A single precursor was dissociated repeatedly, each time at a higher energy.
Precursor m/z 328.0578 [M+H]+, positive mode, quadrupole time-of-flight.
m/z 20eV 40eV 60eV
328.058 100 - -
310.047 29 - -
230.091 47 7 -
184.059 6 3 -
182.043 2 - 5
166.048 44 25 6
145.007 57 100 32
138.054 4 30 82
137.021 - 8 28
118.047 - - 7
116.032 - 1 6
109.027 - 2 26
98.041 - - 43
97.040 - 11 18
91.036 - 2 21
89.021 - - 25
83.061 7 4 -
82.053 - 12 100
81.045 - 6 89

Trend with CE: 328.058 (C10H13F3N3O4S+) dominant early, 82.053 (C4H6N2+) dominant late.
1. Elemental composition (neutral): C10H12F3N3O4S
2. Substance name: rac-(3R,4R)-1-[(5-methyl-1H-pyrazol-4-yl)sulfonyl]-4-(trifluoromethyl)pyrrolidine-3-carboxylic acid
3. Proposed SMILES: Cc1[nH]ncc1S(=O)(=O)N1CC(C(=O)O)C(C(F)(F)F)C1
